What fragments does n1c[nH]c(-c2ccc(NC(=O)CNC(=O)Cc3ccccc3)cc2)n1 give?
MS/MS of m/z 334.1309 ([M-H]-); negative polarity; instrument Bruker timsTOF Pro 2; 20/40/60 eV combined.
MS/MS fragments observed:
117.0444 3 C7H5N2-
131.0558 10
158.0591 3
159.0676 27 C8H7N4-
188.0827 5
216.0893 100 C10H10N5O-
334.1318 9 C18H16N5O2-
CCS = 189.3
